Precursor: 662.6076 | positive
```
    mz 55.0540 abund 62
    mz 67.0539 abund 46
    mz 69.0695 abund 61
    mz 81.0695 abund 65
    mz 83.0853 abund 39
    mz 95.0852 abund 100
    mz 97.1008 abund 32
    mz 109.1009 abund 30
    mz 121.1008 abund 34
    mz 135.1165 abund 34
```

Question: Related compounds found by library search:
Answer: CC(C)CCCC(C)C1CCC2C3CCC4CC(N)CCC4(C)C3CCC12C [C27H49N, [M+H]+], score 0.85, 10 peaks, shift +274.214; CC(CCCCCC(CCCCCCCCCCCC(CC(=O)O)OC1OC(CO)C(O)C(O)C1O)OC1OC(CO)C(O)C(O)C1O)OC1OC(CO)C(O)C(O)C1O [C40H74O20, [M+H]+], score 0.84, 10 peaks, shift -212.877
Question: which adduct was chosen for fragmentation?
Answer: [M]+
Question: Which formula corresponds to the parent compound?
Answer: C42H80NO4+
Question: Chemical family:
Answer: Fatty acid esters
Question: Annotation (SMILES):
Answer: CCCCCCCCC=CCCCCCCCC(=O)OCC(C[N+](C)(C)C)OC(=O)CCCCCCCC=CCCCCCCCC
Question: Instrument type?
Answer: Orbitrap ID-X, MSn scans merged into one pseudo-MS2
Question: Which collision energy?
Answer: NCE 20/40/45/60 merged
